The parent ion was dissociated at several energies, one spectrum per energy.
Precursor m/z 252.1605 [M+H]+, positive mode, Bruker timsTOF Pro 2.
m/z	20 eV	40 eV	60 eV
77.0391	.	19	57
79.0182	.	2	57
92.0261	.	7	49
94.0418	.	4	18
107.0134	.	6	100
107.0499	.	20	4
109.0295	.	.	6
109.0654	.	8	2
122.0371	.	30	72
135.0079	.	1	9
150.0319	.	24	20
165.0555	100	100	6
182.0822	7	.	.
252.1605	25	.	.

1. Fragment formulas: 165.0555 C9H9O3+; 122.0371 C7H6O2+; 107.0499 C7H7O+; 94.0418 C6H6O+; 92.0261 C6H4O+; 79.0182 C5H3O+; 77.0391 C6H5+
2. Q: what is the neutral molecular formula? C14H21NO3
3. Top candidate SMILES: COc1ccc(OC)c(C(=O)NC(C)C(C)C)c1
